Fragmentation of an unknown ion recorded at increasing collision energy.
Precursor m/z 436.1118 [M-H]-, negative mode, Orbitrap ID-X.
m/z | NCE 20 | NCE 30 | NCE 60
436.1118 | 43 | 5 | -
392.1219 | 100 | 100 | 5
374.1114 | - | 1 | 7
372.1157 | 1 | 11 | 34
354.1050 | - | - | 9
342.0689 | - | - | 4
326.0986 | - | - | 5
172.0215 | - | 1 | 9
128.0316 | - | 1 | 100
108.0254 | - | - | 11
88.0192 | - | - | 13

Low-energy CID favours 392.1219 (C21H21ClF2NO2-), whereas high-energy CID favours 128.0316 (C6H4F2N-).
Determine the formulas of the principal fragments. 392.1219 C21H21ClF2NO2-; 372.1157 C21H20ClFNO2-; 128.0316 C6H4F2N-; 108.0254 C6H3FN-. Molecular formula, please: C22H22ClF2NO4. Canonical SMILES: CC1(C)CCC(C)(C)c2c1cc(C(=O)Nc1cc(F)c(C(=O)O)c(F)c1)c(O)c2Cl.
